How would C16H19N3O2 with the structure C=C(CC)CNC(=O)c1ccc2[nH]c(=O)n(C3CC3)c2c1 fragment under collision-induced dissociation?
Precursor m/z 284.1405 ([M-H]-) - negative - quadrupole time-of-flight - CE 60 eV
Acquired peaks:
[[115.0304,25] [116.0383,30] [117.0467,23] [131.0252,26] [132.0331,32] [144.0330,100] [170.0359,13] [172.0645,21]]
